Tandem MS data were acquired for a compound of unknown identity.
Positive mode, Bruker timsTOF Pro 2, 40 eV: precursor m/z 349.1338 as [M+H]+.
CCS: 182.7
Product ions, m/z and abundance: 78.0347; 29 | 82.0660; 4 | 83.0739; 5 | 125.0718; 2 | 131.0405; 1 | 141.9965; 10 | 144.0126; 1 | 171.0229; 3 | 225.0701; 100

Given [M+H]+, one obtains M = 349.1338 - 1.0073 = 348.1265 Da.
The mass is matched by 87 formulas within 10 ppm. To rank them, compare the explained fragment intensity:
C13H21FN4O4S -0.7 ppm, 100%
C11H15F3N8O2 -1.4 ppm, 100%
C16H20N4O3S +2.6 ppm, 98%
On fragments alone C16H20N4O3S and C11H15F3N8O2 are a draw. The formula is C16H20N4O3S (+2.6 ppm, RDBE 9).
Here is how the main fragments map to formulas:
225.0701 C10H13N2O2S+, loss of C6H8N2O
141.9965 C5H4NO2S+, loss of C11H17N3O
83.0739 C5H9N+, loss of C11H12N3O3S
82.0660 C5H8N+, loss of C11H13N3O3S
78.0347 C5H4N+, loss of C11H17N3O3S
Candidate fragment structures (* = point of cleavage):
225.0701 *C1CCCCN1S(=O)(=O)c1cccnc1
141.9965 *S(=O)(=O)c1cccnc1
83.0739 *C1CCCCN1*
82.0660 *C1CCCCN1*
Annotated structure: 3-{[2-(5-cyclobutyl-1,3,4-oxadiazol-2-yl)piperidin-1-yl]sulfonyl}pyridine (C16H20N4O3S), O=S(=O)(c1cccnc1)N1CCCCC1c1nnc(C2CCC2)o1
